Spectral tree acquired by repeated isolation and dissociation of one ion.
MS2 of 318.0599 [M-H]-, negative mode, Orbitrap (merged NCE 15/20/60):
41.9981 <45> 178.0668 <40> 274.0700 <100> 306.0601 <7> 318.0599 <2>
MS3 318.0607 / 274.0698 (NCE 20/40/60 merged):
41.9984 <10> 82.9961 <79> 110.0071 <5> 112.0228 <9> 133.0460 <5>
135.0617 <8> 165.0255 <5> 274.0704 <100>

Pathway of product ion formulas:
C16H13FNO3S-, minus CO2 gives C15H13FNOS-
- Deduce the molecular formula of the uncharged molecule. C16H14FNO3S
- Report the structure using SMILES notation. O=C(O)c1ccc(CNC(=O)C2CC2c2ccc(F)cc2)s1
